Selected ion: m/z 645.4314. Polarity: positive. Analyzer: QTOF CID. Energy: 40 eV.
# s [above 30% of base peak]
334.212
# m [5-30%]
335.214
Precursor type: [2M+Na]+
exact_mass_neutral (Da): 311.2209
What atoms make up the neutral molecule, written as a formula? C16H29N3O3
